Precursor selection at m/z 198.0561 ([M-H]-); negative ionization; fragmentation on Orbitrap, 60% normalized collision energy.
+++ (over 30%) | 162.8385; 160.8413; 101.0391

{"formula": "C12H9NO2"}
